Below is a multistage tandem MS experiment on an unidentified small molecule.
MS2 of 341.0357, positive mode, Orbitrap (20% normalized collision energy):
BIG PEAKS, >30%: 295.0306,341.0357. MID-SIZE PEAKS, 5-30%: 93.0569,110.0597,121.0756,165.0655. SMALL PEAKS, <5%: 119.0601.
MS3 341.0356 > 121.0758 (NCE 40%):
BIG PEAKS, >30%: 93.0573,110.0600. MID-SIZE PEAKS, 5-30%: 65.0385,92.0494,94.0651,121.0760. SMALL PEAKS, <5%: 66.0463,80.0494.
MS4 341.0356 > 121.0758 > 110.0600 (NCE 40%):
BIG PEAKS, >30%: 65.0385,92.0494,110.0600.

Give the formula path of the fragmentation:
C14H14ClN2O4S+ -(C7H5ClO4S)-> C7H9N2+
1. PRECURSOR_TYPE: [M+H]+
2. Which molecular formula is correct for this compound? C14H13ClN2O4S
3. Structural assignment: C(c1ccccn1)N(CC(=O)O)S(=O)(=O)c1cccc(Cl)c1
